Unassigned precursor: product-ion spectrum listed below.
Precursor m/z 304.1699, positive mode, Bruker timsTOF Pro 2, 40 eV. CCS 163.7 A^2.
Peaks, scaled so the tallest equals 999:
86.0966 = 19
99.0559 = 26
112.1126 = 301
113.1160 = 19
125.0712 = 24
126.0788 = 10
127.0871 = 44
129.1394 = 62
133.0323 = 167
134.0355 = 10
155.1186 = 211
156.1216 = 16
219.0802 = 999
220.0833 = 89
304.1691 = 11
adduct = [M+H]+
neutral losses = C5H11N (piperidine) to 219.0802
formula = C13H25N3O3S
smiles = O=C(NCCN1CCCCC1)NCC1CCS(=O)(=O)C1
